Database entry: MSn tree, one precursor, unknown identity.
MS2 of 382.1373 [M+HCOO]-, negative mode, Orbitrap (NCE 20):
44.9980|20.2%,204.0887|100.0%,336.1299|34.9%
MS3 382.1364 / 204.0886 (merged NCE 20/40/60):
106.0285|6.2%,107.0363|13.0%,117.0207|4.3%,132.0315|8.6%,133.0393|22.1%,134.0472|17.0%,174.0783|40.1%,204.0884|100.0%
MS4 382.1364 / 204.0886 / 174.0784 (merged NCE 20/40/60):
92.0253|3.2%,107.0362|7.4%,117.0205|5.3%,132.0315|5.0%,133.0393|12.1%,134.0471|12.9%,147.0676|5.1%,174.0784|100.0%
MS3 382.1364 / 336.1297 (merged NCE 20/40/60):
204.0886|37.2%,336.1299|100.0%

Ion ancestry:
C15H20N5O7-, minus C6H10O6 gives C9H10N5O-, minus CH2O gives C8H8N5-
C15H20N5O7-, minus CH2O2 gives C14H18N5O5-
- Molecular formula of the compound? C14H19N5O5
- Classification: Purine nucleosides
- Resolved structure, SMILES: C1(n2cnc3c(NC4CCOC4)ncnc32)OC(CO)C(O)C1O
- Compound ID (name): Tecadenoson
